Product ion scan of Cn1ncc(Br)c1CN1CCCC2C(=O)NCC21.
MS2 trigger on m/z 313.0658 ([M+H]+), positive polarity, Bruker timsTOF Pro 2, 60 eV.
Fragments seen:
92.9342 2
93.0454 14 C5H5N2+
94.0534 4 C5H6N2+
104.9341 3
118.9495 3
119.9456 2
131.9452 7
132.9527 3
145.9601 3
172.9715 100 C5H6BrN2+
CCS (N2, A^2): 158.9
